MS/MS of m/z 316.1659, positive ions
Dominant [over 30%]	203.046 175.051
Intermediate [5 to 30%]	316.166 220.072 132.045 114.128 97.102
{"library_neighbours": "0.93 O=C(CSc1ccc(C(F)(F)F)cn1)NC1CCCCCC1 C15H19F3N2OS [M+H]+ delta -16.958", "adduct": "[M+H]+", "formula": "C17H21N3O3", "precursor_ion": "C17H22N3O3+", "groups": "amide, benzene ring, pyrimidine", "smiles": "CC(C)(CNC(=O)Cn1c(=O)[nH]c(=O)c2ccccc21)C1CC1", "name": "N-(2-cyclopropyl-2-methylpropyl)-2-(2,4-dioxo-1,2,3,4-tetrahydroquinazolin-1-yl)acetamide", "instrument": "Bruker timsTOF Pro 2", "collision_energy": "20 eV", "ccs": "173.7"}
